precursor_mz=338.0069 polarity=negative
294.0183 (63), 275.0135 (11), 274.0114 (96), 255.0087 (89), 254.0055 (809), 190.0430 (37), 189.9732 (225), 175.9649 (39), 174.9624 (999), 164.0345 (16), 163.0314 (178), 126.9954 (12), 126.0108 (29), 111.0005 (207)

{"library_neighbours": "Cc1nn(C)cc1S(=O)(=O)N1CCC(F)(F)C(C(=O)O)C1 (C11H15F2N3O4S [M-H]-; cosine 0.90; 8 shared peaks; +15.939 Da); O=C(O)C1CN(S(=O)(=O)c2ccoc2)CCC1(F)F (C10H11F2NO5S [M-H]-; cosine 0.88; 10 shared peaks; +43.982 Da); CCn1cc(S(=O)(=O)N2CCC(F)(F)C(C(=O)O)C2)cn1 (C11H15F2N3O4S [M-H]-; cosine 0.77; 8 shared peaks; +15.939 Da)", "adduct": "[M-H]-", "neutral_mass": "339.0144", "formula": "C12H12ClF2NO4S", "fragments": "294.0183 C11H11ClF2NO2S-, 274.0114 C11H10ClFNO2S-, 189.9732 C6H5ClNO2S-, 174.9624 C6H4ClO2S-, 111.0005 C6H4Cl-", "neutral_losses": "CO2 (carbon dioxide) to 294.0183", "smiles": "O=C(O)C1CN(S(=O)(=O)c2cccc(Cl)c2)CCC1(F)F", "instrument": "Bruker timsTOF Pro 2", "collision_energy": "40 eV", "ccs": "164.2"}
